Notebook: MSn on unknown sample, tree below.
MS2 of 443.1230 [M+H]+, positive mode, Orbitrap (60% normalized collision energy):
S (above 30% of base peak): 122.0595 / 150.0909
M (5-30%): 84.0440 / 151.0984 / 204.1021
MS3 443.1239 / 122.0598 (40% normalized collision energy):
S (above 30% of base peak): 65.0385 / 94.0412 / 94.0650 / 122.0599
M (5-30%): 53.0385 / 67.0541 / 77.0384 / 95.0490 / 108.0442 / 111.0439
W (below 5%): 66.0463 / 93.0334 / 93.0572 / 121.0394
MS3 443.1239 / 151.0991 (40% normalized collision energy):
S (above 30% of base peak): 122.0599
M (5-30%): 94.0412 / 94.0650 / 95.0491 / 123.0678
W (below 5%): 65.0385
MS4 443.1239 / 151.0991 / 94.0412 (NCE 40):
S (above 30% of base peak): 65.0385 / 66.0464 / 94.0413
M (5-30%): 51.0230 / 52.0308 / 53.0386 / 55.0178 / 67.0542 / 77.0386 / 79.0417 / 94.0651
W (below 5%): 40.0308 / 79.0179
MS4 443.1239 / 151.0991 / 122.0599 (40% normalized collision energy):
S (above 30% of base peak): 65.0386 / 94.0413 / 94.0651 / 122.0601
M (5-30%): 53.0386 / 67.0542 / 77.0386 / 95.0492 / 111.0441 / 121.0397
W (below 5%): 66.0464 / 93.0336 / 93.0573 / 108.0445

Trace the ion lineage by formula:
C20H22F3N2O4S+, minus C13H14F3NO3S gives C7H8NO+
C20H22F3N2O4S+, minus C11H9F3NO3S gives C9H13NO+, minus C3H7N gives C6H6O+
C20H22F3N2O4S+, minus C11H9F3NO3S gives C9H13NO+, minus C2H5 gives C7H8NO+
So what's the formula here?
C20H21F3N2O4S
Resolved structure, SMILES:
N1(c2ccc(OCC)cc2)CC(CNS(=O)(=O)c2ccccc2C(F)(F)F)CC1=O
